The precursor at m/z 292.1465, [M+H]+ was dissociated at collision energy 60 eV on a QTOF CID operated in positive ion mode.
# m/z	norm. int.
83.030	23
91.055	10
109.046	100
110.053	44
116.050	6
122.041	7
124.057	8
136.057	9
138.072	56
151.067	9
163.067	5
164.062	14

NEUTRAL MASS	291.1383
PRECURSOR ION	C15H19FN3O2+
FRAGMENTS	138.072 C8H9FN+; 110.053 C7H7F+; 109.046 C7H6F+
FORMULA	C15H18FN3O2
GROUPS	aniline nitrogen, benzene ring, aryl fluoride
NAME	3-fluoro-5-methyl-N-{[5-(oxan-4-yl)-1,2,4-oxadiazol-3-yl]methyl}aniline
SMILES	Cc1cc(F)cc(NCc2noc(C3CCOCC3)n2)c1
